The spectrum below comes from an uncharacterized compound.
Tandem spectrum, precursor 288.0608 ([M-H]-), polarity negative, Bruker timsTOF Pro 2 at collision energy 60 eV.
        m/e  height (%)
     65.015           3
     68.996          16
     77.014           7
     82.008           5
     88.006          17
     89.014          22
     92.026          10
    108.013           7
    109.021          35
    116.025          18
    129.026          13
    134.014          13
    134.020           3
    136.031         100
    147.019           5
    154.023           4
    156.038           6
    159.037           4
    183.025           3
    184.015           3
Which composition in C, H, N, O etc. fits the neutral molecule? C11H10F3N3O3. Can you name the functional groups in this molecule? carboxylic acid, amide, pyrimidine, trifluoromethyl. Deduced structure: C1C(C(=O)O)C1C(=O)NCc1nccc(C(F)(F)F)n1.
